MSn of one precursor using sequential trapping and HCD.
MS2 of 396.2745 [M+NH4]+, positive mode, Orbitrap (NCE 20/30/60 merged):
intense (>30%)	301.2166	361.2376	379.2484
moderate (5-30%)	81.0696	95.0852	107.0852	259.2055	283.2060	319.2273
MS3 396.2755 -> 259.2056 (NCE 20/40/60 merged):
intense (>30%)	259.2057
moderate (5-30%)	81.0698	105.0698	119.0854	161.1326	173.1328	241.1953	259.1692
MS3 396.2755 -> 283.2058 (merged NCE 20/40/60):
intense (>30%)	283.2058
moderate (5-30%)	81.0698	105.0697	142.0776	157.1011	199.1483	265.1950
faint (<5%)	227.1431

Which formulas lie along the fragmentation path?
C22H38NO5+ -(C4H11NO4)-> C18H27O+
C22H38NO5+ -(C2H11NO4)-> C20H27O+
Best-fit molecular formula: C22H34O5. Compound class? Lipids and lipid-like molecules > Prenol lipids > Diterpenoids. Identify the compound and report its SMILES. CC(=O)OCC1=CC(=O)CC2C1(C)CCC(C)C2(C)CCC(C)CC(=O)O.
